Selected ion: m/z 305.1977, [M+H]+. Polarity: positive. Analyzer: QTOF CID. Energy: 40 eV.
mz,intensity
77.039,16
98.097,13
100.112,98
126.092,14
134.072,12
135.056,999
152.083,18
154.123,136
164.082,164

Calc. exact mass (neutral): 304.1899. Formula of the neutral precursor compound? C16H24N4O2. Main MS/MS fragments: 164.082 C8H10N3O+, 154.123 C9H16NO+, 135.056 C7H7N2O+, 100.112 C6H14N+. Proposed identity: 5-cyclopropyl-N-[3-(2-methylpiperidin-1-yl)-3-oxopropyl]-1H-pyrazole-3-carboxamide. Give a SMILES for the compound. C(=O)(CCNC(=O)c1cc(C2CC2)[nH]n1)N1CCCCC1C.
